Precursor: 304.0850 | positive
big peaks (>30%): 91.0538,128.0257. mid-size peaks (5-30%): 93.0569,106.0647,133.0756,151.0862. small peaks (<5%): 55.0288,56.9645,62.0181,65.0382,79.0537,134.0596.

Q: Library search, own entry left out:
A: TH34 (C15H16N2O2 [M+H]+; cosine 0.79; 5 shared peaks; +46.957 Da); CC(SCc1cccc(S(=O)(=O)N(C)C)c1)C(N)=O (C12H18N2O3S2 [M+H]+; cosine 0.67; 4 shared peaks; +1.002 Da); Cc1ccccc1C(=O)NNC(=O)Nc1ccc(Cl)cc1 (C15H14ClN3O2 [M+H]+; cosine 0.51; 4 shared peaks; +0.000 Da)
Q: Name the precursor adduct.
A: [M+H]+
Q: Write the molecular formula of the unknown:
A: C15H14ClN3O2
Q: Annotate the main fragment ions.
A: 133.0756 C8H9N2+; 128.0257 C6H7ClN+; 91.0538 C7H7+
Q: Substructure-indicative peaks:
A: 91.0538 = benzyl/tropylium
Q: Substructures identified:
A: amide; urea; benzene ring; aryl chloride
Q: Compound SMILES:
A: O=C(Cc1ccccc1)NNC(=O)Nc1cccc(Cl)c1
Q: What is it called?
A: N-(3-chlorophenyl)-2-(phenylacetyl)hydrazinecarboxamide
Q: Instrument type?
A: Orbitrap ID-X
Q: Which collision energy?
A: 60% (normalized)
